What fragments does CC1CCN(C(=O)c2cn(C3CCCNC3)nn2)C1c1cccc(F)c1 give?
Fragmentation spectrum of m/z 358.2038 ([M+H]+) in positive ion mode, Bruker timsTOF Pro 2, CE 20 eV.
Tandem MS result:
84.0816 (100, C5H10N+), 151.0879 (2), 202.1032 (3), 219.1305 (3), 229.1144 (6), 247.1252 (32), 275.1307 (3, C14H16FN4O+), 358.2047 (35, C19H25FN5O+)
Ion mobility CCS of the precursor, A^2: 180.1
